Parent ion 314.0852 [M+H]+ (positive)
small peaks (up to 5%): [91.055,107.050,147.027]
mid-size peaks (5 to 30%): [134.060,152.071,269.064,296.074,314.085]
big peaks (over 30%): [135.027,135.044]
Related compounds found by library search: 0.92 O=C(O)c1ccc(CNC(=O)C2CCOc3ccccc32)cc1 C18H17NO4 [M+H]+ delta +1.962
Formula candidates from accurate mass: C10H15N7OS2 (-0.1 ppm), C10H21ClN3O2PS (-0.4 ppm), C17H15NO3S (+2.1 ppm), C15H17F2NS2 (+2.8 ppm), C14H19NO3S2 (-8.7 ppm); 54 CHNOPSFCl formulas within 10 ppm
What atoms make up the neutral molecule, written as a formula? C17H15NO3S
Assigned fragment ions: 296.074 C17H14NO2S+; 152.071 C8H10NO2+; 147.027 C9H7S+; 135.044 C8H7O2+; 135.027 C8H7S+; 134.060 C8H8NO+
Double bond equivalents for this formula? 11
Elucidated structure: O=C(O)c1ccc(CNC(=O)C2CSc3ccccc32)cc1
Which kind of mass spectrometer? Bruker timsTOF Pro 2
CE: 20 eV
CCS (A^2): 176.3
